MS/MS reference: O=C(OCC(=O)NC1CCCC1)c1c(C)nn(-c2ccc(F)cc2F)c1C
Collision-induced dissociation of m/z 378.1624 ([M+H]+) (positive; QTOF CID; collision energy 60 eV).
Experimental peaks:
30-100% at m/z 253.0788 [C12H11F2N2O2+], 235.0683 [C12H9F2N2O+], 209.0890 [C11H11F2N2+], 169.0582, 154.0464, 153.0390, 148.0562.
5-30% at m/z 168.0605.
